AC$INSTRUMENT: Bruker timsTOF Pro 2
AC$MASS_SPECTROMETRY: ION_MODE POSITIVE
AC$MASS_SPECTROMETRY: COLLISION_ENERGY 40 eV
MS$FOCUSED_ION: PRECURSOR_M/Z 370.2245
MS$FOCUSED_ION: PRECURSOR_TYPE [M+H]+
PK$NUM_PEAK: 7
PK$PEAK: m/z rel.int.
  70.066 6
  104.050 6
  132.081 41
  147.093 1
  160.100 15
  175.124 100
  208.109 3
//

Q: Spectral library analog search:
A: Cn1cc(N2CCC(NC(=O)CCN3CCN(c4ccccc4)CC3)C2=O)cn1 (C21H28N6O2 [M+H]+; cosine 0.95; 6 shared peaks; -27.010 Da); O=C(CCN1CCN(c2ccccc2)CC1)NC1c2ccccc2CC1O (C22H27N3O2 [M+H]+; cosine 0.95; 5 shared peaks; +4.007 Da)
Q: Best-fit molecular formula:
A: C20H27N5O2
Q: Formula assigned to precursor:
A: C20H28N5O2+
Q: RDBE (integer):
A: 10
Q: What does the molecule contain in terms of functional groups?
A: ester, methoxy, tertiary amine, aniline nitrogen, benzene ring, piperazine
Q: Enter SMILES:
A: COC(=O)C1CCc2nnc(CCN3CCN(c4ccccc4)CC3)n2C1
